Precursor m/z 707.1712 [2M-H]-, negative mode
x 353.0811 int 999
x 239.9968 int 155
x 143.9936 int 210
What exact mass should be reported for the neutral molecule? 354.0883. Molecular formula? C13H20F2N2O3S2. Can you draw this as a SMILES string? CC(C)(C)C(=O)NCCc1ccc(S(=O)(=O)NCC(F)F)s1. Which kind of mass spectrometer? Bruker timsTOF Pro 2. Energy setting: 60 eV. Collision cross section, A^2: 245.5.
